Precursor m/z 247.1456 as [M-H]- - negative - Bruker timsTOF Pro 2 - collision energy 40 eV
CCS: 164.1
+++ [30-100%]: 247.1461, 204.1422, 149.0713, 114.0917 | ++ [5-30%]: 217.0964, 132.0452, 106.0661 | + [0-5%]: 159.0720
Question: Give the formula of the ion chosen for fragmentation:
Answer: C14H19N2O2-
Question: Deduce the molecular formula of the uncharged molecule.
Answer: C14H20N2O2
Question: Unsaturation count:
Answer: 6
Question: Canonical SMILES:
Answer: CCC(C)(C)C(=O)Nc1ccc(C)c(C(N)=O)c1
